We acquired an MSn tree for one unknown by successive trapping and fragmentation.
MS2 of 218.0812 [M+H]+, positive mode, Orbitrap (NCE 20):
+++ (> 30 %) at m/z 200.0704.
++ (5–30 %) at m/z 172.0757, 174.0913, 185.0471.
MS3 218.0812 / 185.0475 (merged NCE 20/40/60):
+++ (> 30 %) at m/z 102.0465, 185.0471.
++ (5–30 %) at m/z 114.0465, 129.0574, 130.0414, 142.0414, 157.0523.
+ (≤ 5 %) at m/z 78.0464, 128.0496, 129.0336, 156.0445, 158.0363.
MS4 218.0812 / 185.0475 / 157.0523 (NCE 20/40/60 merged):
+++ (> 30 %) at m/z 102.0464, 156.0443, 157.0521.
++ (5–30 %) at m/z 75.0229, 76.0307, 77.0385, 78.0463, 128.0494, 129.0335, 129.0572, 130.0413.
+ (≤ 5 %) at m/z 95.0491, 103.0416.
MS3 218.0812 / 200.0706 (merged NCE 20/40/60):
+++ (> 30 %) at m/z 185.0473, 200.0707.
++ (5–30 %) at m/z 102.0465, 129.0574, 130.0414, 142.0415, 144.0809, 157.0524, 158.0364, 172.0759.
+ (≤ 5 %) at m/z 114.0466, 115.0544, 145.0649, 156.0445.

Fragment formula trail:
C12H12NO3+, minus CH5O gives C11H7NO2+, minus CO gives C10H7NO+
C12H12NO3+, minus H2O gives C12H10NO2+
- Give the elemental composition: C12H11NO3
- SMILES: c1ccc(-c2c[nH]cc2C(=O)O)c(OC)c1
